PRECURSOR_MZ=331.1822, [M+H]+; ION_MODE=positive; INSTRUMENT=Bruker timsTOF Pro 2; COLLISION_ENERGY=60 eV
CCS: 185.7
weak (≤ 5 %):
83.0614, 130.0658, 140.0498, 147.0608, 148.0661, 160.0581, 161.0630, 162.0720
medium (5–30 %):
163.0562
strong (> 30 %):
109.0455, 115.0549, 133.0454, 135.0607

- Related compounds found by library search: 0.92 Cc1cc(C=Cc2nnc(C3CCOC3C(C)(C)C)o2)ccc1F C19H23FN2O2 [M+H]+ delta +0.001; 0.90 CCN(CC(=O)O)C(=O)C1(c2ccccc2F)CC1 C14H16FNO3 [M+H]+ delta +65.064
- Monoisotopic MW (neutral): 330.1744
- Formulas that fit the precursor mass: C19H23FN2O2 (+1.7 ppm), C11H22N8O4 (-4.5 ppm), C19H26N2OS (-5.0 ppm), C9H27ClN8OS (+9.7 ppm); 37 CHNOPSFCl formulas within 10 ppm
- Molecular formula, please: C19H23FN2O2
- RDB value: 9
- Proposed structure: CC(=Cc1nnc(C2CCOC2C(C)(C)C)o1)c1ccccc1F
